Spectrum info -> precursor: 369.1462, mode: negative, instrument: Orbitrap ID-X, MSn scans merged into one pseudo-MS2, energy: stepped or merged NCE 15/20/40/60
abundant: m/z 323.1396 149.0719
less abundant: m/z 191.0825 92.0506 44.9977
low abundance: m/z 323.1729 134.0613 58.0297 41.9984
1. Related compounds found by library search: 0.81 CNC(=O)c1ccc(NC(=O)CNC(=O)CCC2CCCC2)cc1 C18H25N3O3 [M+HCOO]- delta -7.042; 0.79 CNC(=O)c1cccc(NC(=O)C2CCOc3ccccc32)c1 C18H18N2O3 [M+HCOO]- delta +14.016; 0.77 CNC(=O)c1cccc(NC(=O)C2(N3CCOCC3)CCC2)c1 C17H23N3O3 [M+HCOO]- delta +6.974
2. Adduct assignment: [M+HCOO]-
3. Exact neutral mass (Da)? 324.1474
4. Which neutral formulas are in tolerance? C12H20N8OS (-0.3 ppm), C19H20N2O3 (+1.9 ppm), C9H18F2N8O3 (+3.1 ppm), C9H21FN8O2S (-3.8 ppm), C15H24F3O2P (+4.3 ppm); 20 CHNOPSFCl formulas within 5 ppm
5. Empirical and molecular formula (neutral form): C19H20N2O3
6. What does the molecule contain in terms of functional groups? amide; benzene ring
7. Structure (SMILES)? CNC(=O)c1cccc(NC(=O)CC2OCCc3ccccc32)c1
